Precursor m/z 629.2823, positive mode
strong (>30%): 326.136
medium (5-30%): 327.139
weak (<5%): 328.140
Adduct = [2M+Na]+
Formula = C17H21NO4
Fragments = 326.136 C17H21NNaO4+
Instrument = Bruker timsTOF Pro 2
Collision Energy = 40 eV
Ccs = 243.7
